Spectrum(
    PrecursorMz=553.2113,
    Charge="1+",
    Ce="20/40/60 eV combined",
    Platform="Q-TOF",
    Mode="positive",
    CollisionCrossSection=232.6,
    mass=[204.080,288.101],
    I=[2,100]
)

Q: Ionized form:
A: [2M+Na]+
Q: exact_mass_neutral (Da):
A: 265.1114
Q: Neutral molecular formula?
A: C14H16FNO3
Q: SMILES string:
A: Cc1ccc(C(=O)NC2(C(=O)O)CCCC2)cc1F
